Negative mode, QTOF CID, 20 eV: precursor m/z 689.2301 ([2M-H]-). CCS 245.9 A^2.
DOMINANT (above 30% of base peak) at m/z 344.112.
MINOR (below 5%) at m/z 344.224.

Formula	C16H18F3NO4
Fragments	344.112 C16H17F3NO4-
Rdbe	7
